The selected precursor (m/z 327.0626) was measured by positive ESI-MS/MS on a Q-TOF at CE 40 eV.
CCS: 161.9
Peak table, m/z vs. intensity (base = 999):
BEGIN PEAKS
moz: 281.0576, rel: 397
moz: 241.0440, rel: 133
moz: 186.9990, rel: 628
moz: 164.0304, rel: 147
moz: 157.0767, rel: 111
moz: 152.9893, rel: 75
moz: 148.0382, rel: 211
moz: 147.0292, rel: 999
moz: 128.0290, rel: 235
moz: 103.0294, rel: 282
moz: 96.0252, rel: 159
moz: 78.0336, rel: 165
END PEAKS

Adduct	[M+H]+
Neutral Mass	326.0548
Fragments	281.0576 C10H12F3N2O2S+; 128.0290 C6H4F2N+; 78.0336 C5H4N+
Neutral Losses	CH2O2 (formic acid (or H2O + CO)) to 281.0576
Formula	C11H13F3N2O4S
Rdbe	5
Smiles	CC(C)C(NS(=O)(=O)c1cccnc1C(F)(F)F)C(=O)O
